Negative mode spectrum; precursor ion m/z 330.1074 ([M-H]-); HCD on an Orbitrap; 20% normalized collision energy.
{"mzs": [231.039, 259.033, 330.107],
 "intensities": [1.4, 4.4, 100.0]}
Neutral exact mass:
331.1144
Assigned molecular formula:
C14H16F3N3O3
State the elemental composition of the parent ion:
C14H15F3N3O3-
Which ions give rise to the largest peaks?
259.033 C10H6F3N2O3-
Proposed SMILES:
c1(=O)[nH]cc(C(=O)NC(C)C(=O)N2CCCC2)cc1C(F)(F)F
